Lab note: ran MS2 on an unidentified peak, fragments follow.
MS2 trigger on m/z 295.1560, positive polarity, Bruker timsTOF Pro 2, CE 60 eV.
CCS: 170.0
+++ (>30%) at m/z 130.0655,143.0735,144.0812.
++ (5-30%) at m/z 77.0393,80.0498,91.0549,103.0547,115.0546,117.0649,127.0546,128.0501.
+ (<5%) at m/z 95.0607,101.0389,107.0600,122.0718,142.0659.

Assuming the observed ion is [M+H]+, M is 295.1560 - 1.0073 = 294.1487 Da.
Candidates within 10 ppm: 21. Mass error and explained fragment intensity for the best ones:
C14H19FN4O2 -1.6 ppm, 93%
C17H18N4O +2.3 ppm, 93%
C15H23N2O2P -3.4 ppm, 92%
C10H15FN10 +7.5 ppm, 93%
C14H22N4OS -9.2 ppm, 93%
Coverage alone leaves C17H18N4O and C10H15FN10 tied. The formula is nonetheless C17H18N4O (+2.3 ppm, RDBE 11).
Explaining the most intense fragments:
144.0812 C10H10N+, loss of C7H9N3O
143.0735 C10H9N+, loss of C7H10N3O
130.0655 C9H8N+, loss of C8H11N3O
128.0501 C9H6N+, loss of C8H13N3O
115.0546 C9H7+, loss of C8H12N4O
Which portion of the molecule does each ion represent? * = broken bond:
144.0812 *Cn1c(C)cc2ccccc21
143.0735 *Cn1c(C)cc2ccccc21
130.0655 *n1c(C)cc2ccccc21
128.0501 *n1c(C)cc2ccccc21
Spectrum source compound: Cc1cc2ccccc2n1CC(=O)N1CCc2[nH]ncc2C1, C17H18N4O.
